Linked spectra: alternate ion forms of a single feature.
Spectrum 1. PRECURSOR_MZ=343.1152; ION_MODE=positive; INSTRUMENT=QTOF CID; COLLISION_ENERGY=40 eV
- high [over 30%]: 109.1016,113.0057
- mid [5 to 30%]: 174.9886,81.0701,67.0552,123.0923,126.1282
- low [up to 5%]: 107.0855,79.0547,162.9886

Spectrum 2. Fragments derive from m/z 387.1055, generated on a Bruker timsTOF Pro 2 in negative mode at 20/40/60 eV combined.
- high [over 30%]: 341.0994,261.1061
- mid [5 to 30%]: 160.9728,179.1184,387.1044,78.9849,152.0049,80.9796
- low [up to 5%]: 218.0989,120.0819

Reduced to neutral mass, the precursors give 342.1079 from 343.1152 as [M+H]+; 342.1073 from 387.1055 as [M+HCOO]-.
Formula: C15H22N2O3S2
Fragments: from the [M+HCOO]- precursor, 341.0994 C15H21N2O3S2-, 261.1061 C14H17N2OS-, 179.1184 C10H15N2O-, 160.9728 C5H5O2S2-, 78.9849 CH3O2S-
Smiles: CS(=O)(=O)c1ccc(CNC(=O)NCC2CCCC23CC3)s1
Name: 1-[(5-methanesulfonylthiophen-2-yl)methyl]-3-({spiro[2.4]heptan-4-yl}methyl)urea
